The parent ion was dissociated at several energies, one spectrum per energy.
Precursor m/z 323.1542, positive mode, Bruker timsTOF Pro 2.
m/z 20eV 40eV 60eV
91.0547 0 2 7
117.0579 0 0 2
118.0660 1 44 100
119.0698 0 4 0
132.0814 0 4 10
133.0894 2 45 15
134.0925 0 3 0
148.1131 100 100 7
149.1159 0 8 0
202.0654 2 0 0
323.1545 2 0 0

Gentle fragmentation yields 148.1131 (C10H14N+) as the main ion, while stronger fragmentation makes 118.0660 (C8H8N+) the main ion.
Precursor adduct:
[M+H]+
Annotate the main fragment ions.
148.1131 C10H14N+, 133.0894 C9H11N+, 132.0814 C9H10N+, 118.0660 C8H8N+
Which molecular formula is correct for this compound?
C15H22N4O2S
Proposed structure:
Cc1nc(S(=O)(=O)NC(C)c2ccccc2N(C)C)cn1C
Compound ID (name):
N-{1-[2-(dimethylamino)phenyl]ethyl}-1,2-dimethyl-1H-imidazole-4-sulfonamide
